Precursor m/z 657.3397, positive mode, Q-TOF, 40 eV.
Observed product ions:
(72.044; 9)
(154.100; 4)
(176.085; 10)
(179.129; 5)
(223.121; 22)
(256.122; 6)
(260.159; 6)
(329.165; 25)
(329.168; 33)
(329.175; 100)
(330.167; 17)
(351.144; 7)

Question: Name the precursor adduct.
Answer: [2M+H]+
Question: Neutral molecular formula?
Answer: C16H20N6O2
Question: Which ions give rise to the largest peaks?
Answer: 223.121 C10H15N4O2+; 179.129 C9H15N4+; 72.044 C3H6NO+
Question: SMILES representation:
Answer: CCCc1n[nH]c(C2CN(C(=O)c3cc(C#N)cn3C)CCO2)n1
Question: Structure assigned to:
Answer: 1-methyl-5-[2-(3-propyl-1H-1,2,4-triazol-5-yl)morpholine-4-carbonyl]-1H-pyrrole-3-carbonitrile
